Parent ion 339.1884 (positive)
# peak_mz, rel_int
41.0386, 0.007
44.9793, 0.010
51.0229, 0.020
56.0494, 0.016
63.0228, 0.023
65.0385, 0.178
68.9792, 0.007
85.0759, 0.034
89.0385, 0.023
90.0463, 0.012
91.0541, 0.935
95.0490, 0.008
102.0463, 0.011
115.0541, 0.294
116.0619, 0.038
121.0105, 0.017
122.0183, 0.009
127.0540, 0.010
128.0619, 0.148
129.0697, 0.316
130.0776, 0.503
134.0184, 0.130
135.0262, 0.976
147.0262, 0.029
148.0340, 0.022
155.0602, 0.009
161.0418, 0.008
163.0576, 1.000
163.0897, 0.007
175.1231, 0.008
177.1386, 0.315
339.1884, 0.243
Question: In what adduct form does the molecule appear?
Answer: [M+H]+
Question: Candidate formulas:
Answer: C13H30N4O2S2 (+0.3 ppm), C13H22N8O3 (-1.1 ppm), C21H26N2S (-1.6 ppm), C15H31ClN2O2S (+4.9 ppm); 18 CHNOPSFCl formulas within 5 ppm
Question: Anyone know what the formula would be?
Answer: C21H26N2S
Question: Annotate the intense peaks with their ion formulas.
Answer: 163.0576 C10H11S+, 135.0262 C8H7S+, 91.0541 C7H7+
Question: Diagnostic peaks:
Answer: 91.0541 = benzyl/tropylium
Question: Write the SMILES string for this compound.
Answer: c1ccc(CN2CCN(C3CCCSc4ccccc43)CC2)cc1
Question: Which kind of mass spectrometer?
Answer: Orbitrap ID-X, MSn scans merged into one pseudo-MS2
Question: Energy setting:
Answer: merged NCE 20/30/40/60
